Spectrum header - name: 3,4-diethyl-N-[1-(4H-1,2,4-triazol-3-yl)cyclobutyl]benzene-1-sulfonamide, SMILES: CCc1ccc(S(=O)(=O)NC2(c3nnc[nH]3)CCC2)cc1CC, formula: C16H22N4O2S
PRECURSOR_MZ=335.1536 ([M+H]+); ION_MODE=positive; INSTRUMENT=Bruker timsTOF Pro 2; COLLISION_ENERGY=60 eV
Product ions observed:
77.039 6
78.035 51
80.038 6
80.050 8
82.041 16
91.055 8
95.061 30
105.071 21
107.048 54
120.056 10
122.072 100
CCS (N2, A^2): 184.3
